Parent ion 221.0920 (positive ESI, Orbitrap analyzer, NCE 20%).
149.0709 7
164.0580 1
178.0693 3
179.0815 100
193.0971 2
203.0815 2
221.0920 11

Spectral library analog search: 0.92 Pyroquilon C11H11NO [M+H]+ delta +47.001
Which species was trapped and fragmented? [M+H]+
Monoisotopic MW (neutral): 220.0848
Proposed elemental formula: C11H12N2O3
Give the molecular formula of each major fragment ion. 179.0815 C9H11N2O2+, 149.0709 C8H9N2O+
Structural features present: carboxylic acid; lactam; aniline nitrogen; benzene ring
Annotation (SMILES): c12ccc(C(=O)O)cc1NC(=O)CCN2C
